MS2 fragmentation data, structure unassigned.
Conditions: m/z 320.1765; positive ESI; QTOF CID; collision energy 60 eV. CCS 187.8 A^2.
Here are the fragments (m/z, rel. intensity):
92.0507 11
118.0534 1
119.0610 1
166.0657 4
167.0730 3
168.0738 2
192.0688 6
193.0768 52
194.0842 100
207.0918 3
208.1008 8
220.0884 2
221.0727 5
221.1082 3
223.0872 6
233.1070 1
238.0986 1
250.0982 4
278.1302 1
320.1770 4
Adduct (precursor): [M+H]+. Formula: C20H21N3O. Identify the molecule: 1-[4-(azepane-1-carbonyl)phenyl]-1H-1,3-benzodiazole. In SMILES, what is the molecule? O=C(c1ccc(-n2cnc3ccccc32)cc1)N1CCCCCC1.
